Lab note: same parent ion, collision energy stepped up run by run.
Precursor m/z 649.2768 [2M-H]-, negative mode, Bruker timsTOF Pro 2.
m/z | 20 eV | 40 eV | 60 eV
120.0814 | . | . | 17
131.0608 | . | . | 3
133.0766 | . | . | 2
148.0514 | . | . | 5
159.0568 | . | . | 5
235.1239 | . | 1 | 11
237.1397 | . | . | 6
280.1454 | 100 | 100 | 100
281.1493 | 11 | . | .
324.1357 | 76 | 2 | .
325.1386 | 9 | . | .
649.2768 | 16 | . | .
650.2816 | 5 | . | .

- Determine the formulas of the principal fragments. 324.1357 C18H18N3O3-, 280.1454 C17H18N3O-, 120.0814 C8H10N-
- Which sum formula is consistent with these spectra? C18H19N3O3
- Suggested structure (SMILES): CC(C(=O)O)c1cccc(NC(=O)C2CCc3ncncc3C2)c1
